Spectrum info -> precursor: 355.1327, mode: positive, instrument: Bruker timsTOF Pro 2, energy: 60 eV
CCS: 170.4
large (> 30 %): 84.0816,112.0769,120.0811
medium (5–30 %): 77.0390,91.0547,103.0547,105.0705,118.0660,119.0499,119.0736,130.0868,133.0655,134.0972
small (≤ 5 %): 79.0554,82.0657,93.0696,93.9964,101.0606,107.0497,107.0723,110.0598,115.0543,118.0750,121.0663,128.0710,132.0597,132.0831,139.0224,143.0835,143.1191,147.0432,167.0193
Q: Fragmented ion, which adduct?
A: [M+H]+
Q: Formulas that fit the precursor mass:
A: C13H24Cl2F4N2 (+0.4 ppm), C15H20FN4O3P (-0.8 ppm), C16H22N2O5S (+1.4 ppm), C10H23N6O4PS (+4.3 ppm), C19H24ClFOS (+9.5 ppm); 90 CHNOPSFCl formulas within 10 ppm
Q: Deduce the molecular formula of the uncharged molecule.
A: C16H22N2O5S
Q: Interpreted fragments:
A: 134.0972 C9H12N+; 133.0655 C9H9O+; 120.0811 C8H10N+; 119.0736 C8H9N+; 112.0769 C6H10NO+; 105.0705 C8H9+; 103.0547 C8H7+; 84.0816 C5H10N+
Q: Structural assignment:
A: c1cc(S(=O)(=O)NC)ccc1CCC(=O)N1CCCC(C(=O)O)C1
